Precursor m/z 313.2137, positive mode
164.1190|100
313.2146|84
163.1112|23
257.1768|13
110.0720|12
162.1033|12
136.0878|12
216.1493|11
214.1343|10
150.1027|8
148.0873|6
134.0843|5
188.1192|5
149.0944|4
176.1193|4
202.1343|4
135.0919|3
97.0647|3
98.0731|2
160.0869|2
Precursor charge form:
[M+H]+
Candidate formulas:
C17H24N6 (+0.6 ppm), C14H25FN6O (-3.1 ppm), C16H28F4O (-3.9 ppm), C14H30F2N2OS (+5.5 ppm); 17 CHNOPSFCl formulas within 10 ppm
Which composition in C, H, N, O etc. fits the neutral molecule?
C17H24N6
Label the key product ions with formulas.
216.1493 C13H18N3+; 214.1343 C13H16N3+; 164.1190 C9H14N3+; 163.1112 C9H13N3+; 162.1033 C9H12N3+; 150.1027 C8H12N3+; 136.0878 C7H10N3+; 110.0720 C5H8N3+
Structure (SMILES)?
Cc1cc(N2CCC(Cc3nncn3C)CC2)nc(C2CC2)n1
MS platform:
Bruker timsTOF Pro 2
Which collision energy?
40 eV
CCS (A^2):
171.8
